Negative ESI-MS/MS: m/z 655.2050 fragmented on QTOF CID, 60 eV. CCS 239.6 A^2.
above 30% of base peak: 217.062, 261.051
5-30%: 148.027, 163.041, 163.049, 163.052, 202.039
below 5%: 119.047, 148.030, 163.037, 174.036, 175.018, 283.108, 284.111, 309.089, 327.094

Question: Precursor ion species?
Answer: [2M-H]-
Question: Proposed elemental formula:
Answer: C17H16N2O5
Question: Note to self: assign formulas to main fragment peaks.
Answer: 261.051 C12H9N2O5-; 217.062 C11H9N2O3-; 163.052 C8H7N2O2-
Question: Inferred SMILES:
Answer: Cn1c(=O)oc2cc(NC(=O)C3C4C=CC(C4)C3C(=O)O)ccc21
